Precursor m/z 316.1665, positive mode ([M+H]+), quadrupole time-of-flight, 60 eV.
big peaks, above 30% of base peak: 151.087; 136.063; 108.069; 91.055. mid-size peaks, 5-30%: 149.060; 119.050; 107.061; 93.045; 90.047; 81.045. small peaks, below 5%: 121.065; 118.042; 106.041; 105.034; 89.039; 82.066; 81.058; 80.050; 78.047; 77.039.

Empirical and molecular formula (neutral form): C17H21N3O3. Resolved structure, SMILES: COC(=O)c1cccc(CNC(=O)c2cc(C(C)C)n(C)n2)c1.
